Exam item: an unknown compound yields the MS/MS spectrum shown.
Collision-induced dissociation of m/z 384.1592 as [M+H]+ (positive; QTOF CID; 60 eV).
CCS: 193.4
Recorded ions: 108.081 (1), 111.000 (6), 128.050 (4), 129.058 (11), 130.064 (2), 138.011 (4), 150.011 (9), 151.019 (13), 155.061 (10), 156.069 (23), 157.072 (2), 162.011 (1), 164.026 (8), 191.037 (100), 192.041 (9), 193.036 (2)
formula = C20H22ClN5O
smiles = c1cc(Cl)ccc1-n1ccc(CN2CCC3CCC32c2nnc(CC)o2)n1
